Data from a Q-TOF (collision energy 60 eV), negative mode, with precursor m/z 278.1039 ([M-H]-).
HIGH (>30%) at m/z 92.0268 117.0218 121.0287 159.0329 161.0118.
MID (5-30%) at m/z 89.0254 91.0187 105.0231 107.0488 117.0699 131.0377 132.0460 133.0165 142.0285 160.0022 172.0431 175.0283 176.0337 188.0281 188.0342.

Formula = C14H17NO5
Groups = carboxylic acid, amide, methoxy, benzene ring
Smiles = COc1ccc(C(=O)NC2(C(=O)O)CCC2)c(OC)c1
